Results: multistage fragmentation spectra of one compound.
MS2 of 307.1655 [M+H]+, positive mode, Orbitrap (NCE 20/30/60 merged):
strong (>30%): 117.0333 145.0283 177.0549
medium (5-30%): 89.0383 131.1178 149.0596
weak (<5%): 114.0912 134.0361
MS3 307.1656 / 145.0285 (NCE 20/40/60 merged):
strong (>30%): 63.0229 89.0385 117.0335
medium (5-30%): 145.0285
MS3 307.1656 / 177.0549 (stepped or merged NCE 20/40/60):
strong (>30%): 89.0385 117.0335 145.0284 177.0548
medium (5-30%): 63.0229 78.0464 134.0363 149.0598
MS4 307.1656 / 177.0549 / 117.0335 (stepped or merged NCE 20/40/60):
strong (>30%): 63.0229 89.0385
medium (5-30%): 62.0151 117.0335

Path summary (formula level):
C16H23N2O4+, minus C7H18N2O2 gives C9H5O2+
C16H23N2O4+, minus C6H14N2O gives C10H9O3+, minus C2H4O2 gives C8H5O+
Formula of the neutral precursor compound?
C16H22N2O4
Any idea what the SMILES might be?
C(=O)(C=Cc1ccc(O)c(OC)c1)NCCCCNC(C)=O
